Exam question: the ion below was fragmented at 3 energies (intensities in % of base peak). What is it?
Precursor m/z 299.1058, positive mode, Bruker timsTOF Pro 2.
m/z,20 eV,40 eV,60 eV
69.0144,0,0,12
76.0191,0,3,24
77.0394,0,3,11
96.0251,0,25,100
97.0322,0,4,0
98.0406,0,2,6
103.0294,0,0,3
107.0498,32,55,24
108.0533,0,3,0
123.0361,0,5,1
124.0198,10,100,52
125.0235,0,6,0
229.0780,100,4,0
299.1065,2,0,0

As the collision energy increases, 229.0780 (C13H10FN2O+) gives way to 96.0251 (C5H3FN+) as the dominant ion.
ADDUCT	[M+H]+
FRAGMENTS	229.0780 C13H10FN2O+, 124.0198 C6H3FNO+, 96.0251 C5H3FN+
FORMULA	C14H11FN6O
SMILES	O=C(Nc1ccc(Cc2nnn[nH]2)cc1)c1ccncc1F
